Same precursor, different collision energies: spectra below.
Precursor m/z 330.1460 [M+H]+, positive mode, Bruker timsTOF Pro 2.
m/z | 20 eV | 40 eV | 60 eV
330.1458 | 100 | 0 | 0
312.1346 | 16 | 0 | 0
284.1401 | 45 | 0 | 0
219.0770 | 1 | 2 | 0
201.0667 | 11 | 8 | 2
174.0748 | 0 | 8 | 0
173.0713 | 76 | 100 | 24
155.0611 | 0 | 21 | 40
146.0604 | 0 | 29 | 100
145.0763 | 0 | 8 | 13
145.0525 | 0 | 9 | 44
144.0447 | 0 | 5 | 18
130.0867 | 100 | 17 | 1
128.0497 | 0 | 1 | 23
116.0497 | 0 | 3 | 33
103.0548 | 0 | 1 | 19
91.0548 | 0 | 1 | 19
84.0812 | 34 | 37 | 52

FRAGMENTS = 312.1346 C17H18N3O3+, 284.1401 C16H18N3O2+, 201.0667 C11H9N2O2+, 173.0713 C10H9N2O+, 155.0611 C10H7N2+, 145.0763 C9H9N2+, 144.0447 C9H6NO+, 130.0867 C6H12NO2+
FORMULA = C17H19N3O4
SMILES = Cn1nc(CC(=O)N2CCCCC2C(=O)O)c2ccccc2c1=O
